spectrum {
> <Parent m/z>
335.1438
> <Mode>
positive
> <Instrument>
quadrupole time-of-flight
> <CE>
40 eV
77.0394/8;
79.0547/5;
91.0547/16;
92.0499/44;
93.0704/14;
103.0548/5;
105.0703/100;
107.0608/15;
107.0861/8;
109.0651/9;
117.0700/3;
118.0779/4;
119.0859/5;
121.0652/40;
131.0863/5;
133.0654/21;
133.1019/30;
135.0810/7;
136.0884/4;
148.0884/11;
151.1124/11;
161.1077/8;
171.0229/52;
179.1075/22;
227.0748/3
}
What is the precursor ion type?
[M+H]+
Molecular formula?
C17H22N2O3S
Which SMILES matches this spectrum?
COc1cc(C)c(C(C)C)cc1S(=O)(=O)NCc1ccccn1
